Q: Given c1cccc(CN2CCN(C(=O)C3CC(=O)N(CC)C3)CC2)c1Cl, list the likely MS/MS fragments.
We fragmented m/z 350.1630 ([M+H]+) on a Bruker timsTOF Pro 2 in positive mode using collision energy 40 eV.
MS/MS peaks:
(293.1046, 6.3)
(265.1112, 7.2)
(211.0999, 2.9)
(209.0846, 3.1)
(125.0157, 100.0)
(124.0761, 4.4)
(112.0759, 3.0)
(89.0391, 3.1)
CCS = 189.8
